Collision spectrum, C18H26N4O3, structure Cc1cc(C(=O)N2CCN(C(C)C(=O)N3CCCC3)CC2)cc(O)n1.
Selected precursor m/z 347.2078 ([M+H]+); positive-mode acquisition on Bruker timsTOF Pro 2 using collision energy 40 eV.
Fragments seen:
# intense
136.0399 [C7H6NO2+] 205.0977 [C11H13N2O2+] 248.1400 [C13H18N3O2+]
# moderate
108.0445 [C6H6NO+] 162.0555 [C9H8NO2+] 179.0823 [C9H11N2O2+] 187.0875 [C11H11N2O+]
# faint
161.0717 [C9H9N2O+] 177.1030 [C10H13N2O+]
